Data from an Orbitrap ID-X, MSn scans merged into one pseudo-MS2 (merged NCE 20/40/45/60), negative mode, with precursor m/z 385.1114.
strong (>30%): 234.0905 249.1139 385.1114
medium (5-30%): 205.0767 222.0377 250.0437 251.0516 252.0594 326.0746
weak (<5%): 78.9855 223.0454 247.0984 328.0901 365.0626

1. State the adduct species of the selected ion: [M-H]-
2. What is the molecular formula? C22H18N4OS
3. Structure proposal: CNC(=O)c1ccccc1Sc1ccc2c(C=Cc3ccccn3)n[nH]c2c1
4. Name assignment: Axitinib
